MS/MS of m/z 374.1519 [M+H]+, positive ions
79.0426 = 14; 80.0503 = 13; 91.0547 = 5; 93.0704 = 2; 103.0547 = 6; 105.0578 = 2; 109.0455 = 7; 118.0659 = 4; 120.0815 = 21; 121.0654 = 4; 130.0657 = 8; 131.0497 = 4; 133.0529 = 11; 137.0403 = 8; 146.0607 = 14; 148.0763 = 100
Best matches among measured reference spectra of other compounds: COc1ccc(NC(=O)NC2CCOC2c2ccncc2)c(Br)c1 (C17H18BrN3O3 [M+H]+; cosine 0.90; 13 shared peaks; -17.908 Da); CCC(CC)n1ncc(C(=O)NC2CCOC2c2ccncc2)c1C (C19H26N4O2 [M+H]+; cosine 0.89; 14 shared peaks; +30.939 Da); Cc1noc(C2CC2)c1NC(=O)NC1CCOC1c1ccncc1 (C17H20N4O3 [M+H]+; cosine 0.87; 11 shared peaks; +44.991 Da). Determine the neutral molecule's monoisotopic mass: 373.1438. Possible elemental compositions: C16H21F2N3O5 (-0.8 ppm), C16H27ClF3NOS (-2.1 ppm), C19H20FN3O4 (+2.2 ppm), C18H23F3NO2P (+7.4 ppm), C16H30ClF2NS2 (-8.0 ppm); 89 CHNOPSFCl formulas within 10 ppm. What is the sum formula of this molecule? C19H20FN3O4. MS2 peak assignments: 137.0403 C8H6FO+; 131.0497 C9H7O+; 109.0455 C7H6F+; 103.0547 C8H7+; 91.0547 C7H7+. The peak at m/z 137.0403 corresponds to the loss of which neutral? C11H15N3O3. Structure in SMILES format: O=C(NCc1cc(F)cc2c1OCOC2)NC1CCOC1c1ccncc1. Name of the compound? rac-1-[(6-fluoro-2,4-dihydro-1,3-benzodioxin-8-yl)methyl]-3-[(2R,3S)-2-(pyridin-4-yl)oxolan-3-yl]urea. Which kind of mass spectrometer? Bruker timsTOF Pro 2. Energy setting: 60 eV. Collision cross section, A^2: 182.9.
